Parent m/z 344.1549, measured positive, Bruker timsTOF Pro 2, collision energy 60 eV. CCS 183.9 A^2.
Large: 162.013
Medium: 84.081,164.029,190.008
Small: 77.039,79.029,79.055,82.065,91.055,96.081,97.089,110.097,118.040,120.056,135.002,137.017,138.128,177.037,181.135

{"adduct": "[M+H]+", "formula": "C17H21N5OS", "smiles": "CN1CCCC1C1CCCN1C(=O)c1cnc(-c2ncccn2)s1"}
